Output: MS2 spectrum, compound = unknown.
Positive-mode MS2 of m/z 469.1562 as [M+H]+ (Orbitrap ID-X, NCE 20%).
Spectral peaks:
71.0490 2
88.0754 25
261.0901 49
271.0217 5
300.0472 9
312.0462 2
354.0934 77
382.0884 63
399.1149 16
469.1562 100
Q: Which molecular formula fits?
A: C20H28N4O5S2
Q: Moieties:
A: amide; sulfonamide; piperidine; morpholine; thiophene
Q: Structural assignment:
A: Cc1sc(-c2noc(C(C)C)n2)cc1S(=O)(=O)N1CCC(C(=O)N2CCOCC2)CC1
